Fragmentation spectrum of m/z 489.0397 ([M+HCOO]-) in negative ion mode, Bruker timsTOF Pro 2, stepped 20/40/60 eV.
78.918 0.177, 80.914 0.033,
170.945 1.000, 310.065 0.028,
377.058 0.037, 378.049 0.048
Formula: C19H17BrN4O4
Precursor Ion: C20H18BrN4O6-
Diagnostic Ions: 78.918 = bromide
Groups: ester, amide, methoxy, benzene ring, pyridine, pyrazole, aryl bromide
Smiles: COC(=O)C(CNC(=O)c1cccc(-n2cccn2)n1)Oc1ccc(Br)cc1
